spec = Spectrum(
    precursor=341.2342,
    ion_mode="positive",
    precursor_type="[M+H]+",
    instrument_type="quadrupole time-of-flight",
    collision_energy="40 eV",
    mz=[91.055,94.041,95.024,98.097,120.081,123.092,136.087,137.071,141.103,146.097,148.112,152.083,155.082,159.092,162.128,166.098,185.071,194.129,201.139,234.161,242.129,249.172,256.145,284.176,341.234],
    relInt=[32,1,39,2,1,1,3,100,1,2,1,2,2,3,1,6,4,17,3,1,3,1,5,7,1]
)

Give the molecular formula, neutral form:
C20H28N4O
Key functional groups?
amide, tertiary amine, benzene ring, imidazole
Give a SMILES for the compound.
CC1CN(Cc2ccccc2)CCCN1C(=O)c1cn(C(C)C)cn1
